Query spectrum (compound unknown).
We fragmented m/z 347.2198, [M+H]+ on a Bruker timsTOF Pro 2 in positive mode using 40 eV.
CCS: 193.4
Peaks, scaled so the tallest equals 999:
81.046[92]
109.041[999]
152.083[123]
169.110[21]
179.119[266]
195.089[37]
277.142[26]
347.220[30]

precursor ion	C17H27N6O2+
fragments	195.089 C8H11N4O2+; 179.119 C10H15N2O+; 152.083 C7H10N3O+; 109.041 C5H5N2O+; 81.046 C4H5N2+
formula	C17H26N6O2
smiles	C(CC)(CC)n1ncc(C(=O)NCc2cnc(COC)nc2N)c1C
